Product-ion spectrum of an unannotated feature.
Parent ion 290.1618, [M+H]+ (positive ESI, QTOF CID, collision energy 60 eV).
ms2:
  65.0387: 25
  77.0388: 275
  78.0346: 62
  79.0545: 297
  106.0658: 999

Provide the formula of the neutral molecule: C14H19N5O2. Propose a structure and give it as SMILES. COCCn1cc(NC(=O)NCc2ncccc2C)cn1.
